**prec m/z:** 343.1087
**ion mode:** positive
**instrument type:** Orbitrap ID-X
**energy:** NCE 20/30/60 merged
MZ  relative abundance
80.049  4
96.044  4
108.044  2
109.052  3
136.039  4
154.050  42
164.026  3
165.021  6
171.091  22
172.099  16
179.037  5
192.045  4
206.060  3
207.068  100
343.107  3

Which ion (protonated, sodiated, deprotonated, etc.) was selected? [M]+
Formula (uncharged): C18H18ClN3O2
Write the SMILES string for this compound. N1(C(=O)c2cccn(C)c2=O)CCN(C2CC2)c2ccc(Cl)cc21
